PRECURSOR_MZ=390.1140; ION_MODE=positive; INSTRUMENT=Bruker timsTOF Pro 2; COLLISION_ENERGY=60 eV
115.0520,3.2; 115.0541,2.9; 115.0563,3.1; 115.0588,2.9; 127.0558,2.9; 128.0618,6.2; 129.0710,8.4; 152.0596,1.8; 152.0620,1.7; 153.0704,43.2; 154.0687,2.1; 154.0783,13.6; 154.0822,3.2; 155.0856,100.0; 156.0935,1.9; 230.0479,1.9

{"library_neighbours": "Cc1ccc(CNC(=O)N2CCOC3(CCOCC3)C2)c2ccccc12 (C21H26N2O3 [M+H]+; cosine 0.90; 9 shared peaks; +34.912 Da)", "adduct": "[M+Na]+", "formula": "C21H21NO3S", "fragments": "155.0856 C12H11+; 128.0618 C10H8+", "rdbe": "12", "smiles": "CCS(=O)(=O)c1ccccc1C(=O)NC(C)c1cccc2ccccc12"}
